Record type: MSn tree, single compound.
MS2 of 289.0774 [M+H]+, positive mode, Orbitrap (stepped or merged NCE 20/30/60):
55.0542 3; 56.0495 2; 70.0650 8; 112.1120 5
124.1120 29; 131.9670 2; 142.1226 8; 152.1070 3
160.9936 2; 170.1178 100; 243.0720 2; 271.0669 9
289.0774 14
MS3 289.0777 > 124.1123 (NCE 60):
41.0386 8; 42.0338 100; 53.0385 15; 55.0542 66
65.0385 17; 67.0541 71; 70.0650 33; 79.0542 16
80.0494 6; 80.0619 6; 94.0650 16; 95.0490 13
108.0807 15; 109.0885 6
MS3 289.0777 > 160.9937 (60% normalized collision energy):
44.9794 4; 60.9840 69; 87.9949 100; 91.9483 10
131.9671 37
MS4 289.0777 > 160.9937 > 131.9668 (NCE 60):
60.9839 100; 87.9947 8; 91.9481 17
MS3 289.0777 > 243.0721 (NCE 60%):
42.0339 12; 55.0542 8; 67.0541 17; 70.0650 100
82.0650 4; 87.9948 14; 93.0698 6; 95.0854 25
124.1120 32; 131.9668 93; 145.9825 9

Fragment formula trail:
C12H18ClN2O2S+ -(C4H4ClNO2S)-> C8H14N+
C12H18ClN2O2S+ -(C7H12O2)-> C5H6ClN2S+ -(CH3N)-> C4H3ClNS+
C12H18ClN2O2S+ -(CH2O2)-> C11H16ClN2S+
FORMULA	C12H17ClN2O2S
SMILES	CCC1(C(=O)O)CCN(Cc2ncc(Cl)s2)CC1
NAME	1-[(5-chloro-1,3-thiazol-2-yl)methyl]-4-ethylpiperidine-4-carboxylic acid
